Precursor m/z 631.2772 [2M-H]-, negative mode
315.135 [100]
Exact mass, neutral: 316.1423. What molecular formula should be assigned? C17H20N2O4. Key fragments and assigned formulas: 315.135 C17H19N2O4-. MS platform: Bruker timsTOF Pro 2. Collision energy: 20 eV. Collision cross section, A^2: 250.6.
